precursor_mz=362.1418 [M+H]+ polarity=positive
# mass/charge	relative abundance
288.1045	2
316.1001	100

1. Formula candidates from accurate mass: C19H23NO4S (-0.7 ppm), C12H20F5N5S (-4.0 ppm), C11H22ClF2N5O4 (+4.7 ppm); 40 CHNOPSFCl formulas within 5 ppm
2. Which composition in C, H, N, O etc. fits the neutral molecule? C19H23NO4S
3. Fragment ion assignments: 316.1001 C17H18NO3S+
4. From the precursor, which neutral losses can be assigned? C2H6O (ethanol) to 316.1001
5. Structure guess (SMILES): CCOC(=O)c1c(N2C(=O)C3CC(C)=C(C)CC3C2=O)sc(C)c1C
6. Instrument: Orbitrap ID-X
7. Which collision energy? 20% (normalized)
